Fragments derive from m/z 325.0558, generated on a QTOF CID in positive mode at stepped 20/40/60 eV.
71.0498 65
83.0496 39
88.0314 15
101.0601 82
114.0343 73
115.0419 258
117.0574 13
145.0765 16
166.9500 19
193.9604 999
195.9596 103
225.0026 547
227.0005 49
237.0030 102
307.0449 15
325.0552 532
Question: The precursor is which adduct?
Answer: [M+H]+
Question: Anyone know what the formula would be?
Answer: C14H17BrN2O2
Question: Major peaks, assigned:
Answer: 237.0030 C10H10BrN2+; 225.0026 C9H10BrN2+; 193.9604 C8H5BrN+; 115.0419 C8H5N+; 101.0601 C5H9O2+
Question: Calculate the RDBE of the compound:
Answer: 7
Question: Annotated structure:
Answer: CN(Cc1cc(C#N)ccc1Br)C1(CO)CCOC1
